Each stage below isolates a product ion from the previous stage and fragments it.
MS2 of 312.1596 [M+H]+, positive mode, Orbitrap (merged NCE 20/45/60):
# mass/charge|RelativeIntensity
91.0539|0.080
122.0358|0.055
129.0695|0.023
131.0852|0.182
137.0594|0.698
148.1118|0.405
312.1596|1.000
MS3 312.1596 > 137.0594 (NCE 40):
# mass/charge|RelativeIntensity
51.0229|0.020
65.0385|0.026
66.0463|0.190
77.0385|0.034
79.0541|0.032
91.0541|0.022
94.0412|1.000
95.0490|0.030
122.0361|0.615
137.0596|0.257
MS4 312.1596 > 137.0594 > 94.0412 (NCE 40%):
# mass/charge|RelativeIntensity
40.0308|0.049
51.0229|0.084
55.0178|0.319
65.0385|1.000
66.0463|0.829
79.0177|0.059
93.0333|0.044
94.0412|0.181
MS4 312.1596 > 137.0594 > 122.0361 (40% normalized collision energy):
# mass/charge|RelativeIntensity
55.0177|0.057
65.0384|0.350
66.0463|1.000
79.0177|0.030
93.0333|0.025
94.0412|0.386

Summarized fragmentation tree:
C19H22NO3+ -(C11H13NO)-> C8H9O2+ -(C2H3O)-> C6H6O+
C19H22NO3+ -(C11H13NO)-> C8H9O2+ -(CH3)-> C7H6O2+
Molecular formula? C19H21NO3. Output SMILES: COc1cc(CC(=O)N2CCC(c3ccccc3)C2)ccc1O.
